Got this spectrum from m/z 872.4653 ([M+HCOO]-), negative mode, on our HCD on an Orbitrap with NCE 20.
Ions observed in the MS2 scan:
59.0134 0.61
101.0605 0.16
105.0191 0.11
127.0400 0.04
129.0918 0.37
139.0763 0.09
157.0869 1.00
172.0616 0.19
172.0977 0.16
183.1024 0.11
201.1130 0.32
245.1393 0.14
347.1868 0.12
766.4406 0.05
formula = C42H69NO15
rdbe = 9
class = Organic oxygen compounds > Organooxygen compounds > Carbohydrates and carbohydrate conjugates
name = josamycin
smiles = COC1C(OC(C)=O)CC(=O)OC(C)CC=CC=CC(O)C(C)CC(CC=O)C1OC1OC(C)C(OC2CC(C)(O)C(OC(=O)CC(C)C)C(C)O2)C(N(C)C)C1O
